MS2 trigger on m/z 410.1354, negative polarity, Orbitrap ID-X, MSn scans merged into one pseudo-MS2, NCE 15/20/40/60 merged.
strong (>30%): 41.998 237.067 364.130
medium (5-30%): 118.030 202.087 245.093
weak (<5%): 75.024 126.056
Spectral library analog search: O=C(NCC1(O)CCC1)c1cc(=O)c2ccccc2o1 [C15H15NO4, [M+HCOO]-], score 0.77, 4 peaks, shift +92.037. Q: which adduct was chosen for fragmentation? [M+HCOO]-. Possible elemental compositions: C20H19N3O4 (-1.0 ppm), C12H24Cl2F3N5 (+3.0 ppm), C20H22ClF2NO (+3.8 ppm), C13H16F5N7 (-4.2 ppm), C16H26F2NO2PS (-4.9 ppm); 40 CHNOPSFCl formulas within 5 ppm. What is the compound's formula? C20H19N3O4. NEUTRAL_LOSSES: CH2O2 (formic acid from the adduct) to 364.130. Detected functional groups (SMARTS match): amide, alcohol, benzene ring, pyrimidine. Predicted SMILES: O=C(NC(CO)C1CC1)c1ccc2c(=O)n(-c3ccccc3)c(=O)[nH]c2c1.
